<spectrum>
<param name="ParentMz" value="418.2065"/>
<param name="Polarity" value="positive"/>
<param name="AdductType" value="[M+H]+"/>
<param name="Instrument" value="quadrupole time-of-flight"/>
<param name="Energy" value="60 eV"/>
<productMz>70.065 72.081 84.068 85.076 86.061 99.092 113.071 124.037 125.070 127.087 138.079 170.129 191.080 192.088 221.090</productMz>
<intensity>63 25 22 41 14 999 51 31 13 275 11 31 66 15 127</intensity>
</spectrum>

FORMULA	C18H26F3N5O3
SMILES	Cc1nn(CC(F)(F)F)c(C)c1C1COCCN1C(=O)CN1CCN(C)C(=O)C1
